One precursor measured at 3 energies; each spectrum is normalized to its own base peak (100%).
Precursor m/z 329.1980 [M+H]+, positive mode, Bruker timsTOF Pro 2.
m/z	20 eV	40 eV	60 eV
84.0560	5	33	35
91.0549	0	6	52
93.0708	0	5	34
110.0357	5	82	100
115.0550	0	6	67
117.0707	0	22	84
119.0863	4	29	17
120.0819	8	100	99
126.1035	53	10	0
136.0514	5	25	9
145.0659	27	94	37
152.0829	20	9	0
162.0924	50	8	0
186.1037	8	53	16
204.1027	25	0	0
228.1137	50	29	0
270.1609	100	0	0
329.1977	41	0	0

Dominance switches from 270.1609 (C16H20N3O+) to 110.0357 (C4H4N3O+) across the collision energy range.
1. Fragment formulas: 270.1609 C16H20N3O+, 228.1137 C13H14N3O+, 204.1027 C12H14NO2+, 162.0924 C10H12NO+, 152.0829 C7H10N3O+, 145.0659 C10H9O+, 136.0514 C6H6N3O+, 126.1035 C6H12N3+
2. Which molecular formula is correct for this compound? C18H24N4O2
3. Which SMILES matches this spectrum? n1ccc(NC(=O)CC(NC(C)=O)c2ccc(C)cc2)n1C(C)C
4. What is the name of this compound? 3-acetamido-3-(4-methylphenyl)-N-[1-(propan-2-yl)-1H-pyrazol-5-yl]propanamide
